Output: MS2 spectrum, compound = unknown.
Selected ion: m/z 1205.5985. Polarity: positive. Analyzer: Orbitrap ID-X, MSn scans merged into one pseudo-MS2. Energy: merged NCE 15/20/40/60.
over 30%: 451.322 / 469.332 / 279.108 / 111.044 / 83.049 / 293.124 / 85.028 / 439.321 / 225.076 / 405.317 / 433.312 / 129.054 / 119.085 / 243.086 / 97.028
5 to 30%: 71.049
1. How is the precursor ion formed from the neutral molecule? [M+H-H2O]+
2. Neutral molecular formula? C58H94O27
3. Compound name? Mi-saponin A
4. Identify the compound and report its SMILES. CC1OC(OC2C(O)COC(OC3C(C)OC(OC4C(OC(=O)C56CCC(C)(C)CC5C5=CCC7C8(C)CC(O)C(OC9OC(CO)C(O)C(O)C9O)C(C)(CO)C8C(O)CC7(C)C5(C)CC6)OCC(O)C4O)C(O)C3O)C2O)C(O)C(O)C1O
